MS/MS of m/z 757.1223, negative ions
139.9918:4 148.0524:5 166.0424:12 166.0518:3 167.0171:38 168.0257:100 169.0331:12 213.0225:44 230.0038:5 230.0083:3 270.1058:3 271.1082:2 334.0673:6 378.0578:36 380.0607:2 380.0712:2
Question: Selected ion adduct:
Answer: [2M-H]-
Question: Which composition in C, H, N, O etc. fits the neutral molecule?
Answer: C18H18ClNO4S
Question: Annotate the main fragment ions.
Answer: 378.0578 C18H17ClNO4S-; 334.0673 C17H17ClNO2S-; 169.0331 C8H9O2S-; 167.0171 C8H7O2S-; 166.0424 C9H9ClN-
Question: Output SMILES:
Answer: O=C(O)CCc1ccc(S(=O)(=O)N2CCCc3cc(Cl)ccc32)cc1
Question: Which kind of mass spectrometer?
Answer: Bruker timsTOF Pro 2
Question: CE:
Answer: 60 eV
Question: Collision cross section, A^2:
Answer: 254.2
